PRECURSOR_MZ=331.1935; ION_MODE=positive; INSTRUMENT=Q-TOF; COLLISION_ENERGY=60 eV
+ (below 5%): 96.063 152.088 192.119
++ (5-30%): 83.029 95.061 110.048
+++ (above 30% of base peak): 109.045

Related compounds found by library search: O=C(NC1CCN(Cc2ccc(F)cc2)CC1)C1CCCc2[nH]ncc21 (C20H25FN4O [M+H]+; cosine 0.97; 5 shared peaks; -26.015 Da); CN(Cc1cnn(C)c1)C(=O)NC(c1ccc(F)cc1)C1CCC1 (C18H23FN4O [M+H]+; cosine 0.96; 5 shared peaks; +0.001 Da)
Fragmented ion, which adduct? [M+H]+
State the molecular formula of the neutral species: C18H23FN4O
Write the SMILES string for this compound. Cn1ccnc1CNC(=O)C1CCCN(Cc2cccc(F)c2)C1
